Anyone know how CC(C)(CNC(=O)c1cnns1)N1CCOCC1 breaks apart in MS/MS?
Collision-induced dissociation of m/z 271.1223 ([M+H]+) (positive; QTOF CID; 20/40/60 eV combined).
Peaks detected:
- ABUNDANT (above 30% of base peak): 84.9745,88.0761,108.0454,123.0684,139.0222,142.1234,156.0484,243.1165,271.1228
- LESS ABUNDANT (5-30%): 70.0654,72.0813,94.0656,111.0269,128.1075,146.0640,184.0546
Ion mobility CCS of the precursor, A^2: 160.7
